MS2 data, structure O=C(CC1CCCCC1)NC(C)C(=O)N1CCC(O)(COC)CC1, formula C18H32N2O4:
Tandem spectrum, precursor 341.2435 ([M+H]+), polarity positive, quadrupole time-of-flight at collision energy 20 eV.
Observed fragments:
146.1185, 100 [C7H16NO2+] | 128.1078, 16 [C7H14NO+] | 196.1343, 12 [C11H18NO2+] | 168.1398, 6 [C10H18NO+] | 96.0816, 5 [C6H10N+] | 217.1556, 3 [C10H21N2O3+]
